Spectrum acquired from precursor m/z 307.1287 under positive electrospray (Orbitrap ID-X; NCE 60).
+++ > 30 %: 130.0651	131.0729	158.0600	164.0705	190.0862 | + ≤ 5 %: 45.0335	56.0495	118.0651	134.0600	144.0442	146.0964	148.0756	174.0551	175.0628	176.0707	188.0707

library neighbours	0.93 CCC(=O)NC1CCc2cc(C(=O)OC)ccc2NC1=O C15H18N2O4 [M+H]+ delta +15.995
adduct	[M+H]+
neutral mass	306.1216
formula	C15H18N2O5
fragments	190.0862 C11H12NO2+, 164.0705 C9H10NO2+, 158.0600 C10H8NO+
groups	ester, amide, lactam, alcohol, methoxy, benzene ring
smiles	COC(=O)c1ccc2c(c1)CCC(NC(=O)C(C)O)C(=O)N2
